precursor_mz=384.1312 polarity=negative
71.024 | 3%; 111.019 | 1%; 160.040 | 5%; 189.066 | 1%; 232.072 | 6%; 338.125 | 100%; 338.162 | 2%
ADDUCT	[M+HCOO]-
FORMULA	C17H17N5O3
PRECURSOR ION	C18H18N5O5-
SMILES	Cn1cccc1-c1noc(CNC(=O)CNC(=O)c2ccccc2)n1
INSTRUMENT	Orbitrap ID-X
COLLISION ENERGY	NCE 15%
